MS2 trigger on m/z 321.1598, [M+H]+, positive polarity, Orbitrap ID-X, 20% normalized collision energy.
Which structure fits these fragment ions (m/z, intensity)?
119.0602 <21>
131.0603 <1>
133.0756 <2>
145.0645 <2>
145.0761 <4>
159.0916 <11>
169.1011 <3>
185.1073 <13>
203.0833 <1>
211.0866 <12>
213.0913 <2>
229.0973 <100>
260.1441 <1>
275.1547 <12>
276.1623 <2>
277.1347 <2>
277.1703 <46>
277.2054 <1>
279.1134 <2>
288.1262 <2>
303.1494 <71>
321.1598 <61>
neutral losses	H2O (water) to 303.1494, CO2 (carbon dioxide) to 277.1703, CH2O2 (formic acid (or H2O + CO)) to 275.1547
formula	C20H20N2O2
rdbe	12
groups	lactone; aniline nitrogen; benzene ring
smiles	Cc1ccc(C2Nc3ccccc3NC3=C2C(=O)OC(C)C3)cc1
